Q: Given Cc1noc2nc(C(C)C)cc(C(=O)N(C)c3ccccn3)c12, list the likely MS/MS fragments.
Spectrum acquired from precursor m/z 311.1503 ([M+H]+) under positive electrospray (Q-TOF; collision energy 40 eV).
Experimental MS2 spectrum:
big peaks (over 30%): m/z 78.034 [C5H4N+] / 121.076 / 175.087 [C10H11N2O+] / 190.074 [C10H10N2O2+] / 205.098 [C11H13N2O2+] / 218.093 [C11H12N3O2+] / 240.114 / 241.117 / 264.078 [C15H10N3O2+] / 267.124 [C15H15N4O+] / 281.103 [C15H13N4O2+] / 295.120 [C16H15N4O2+]
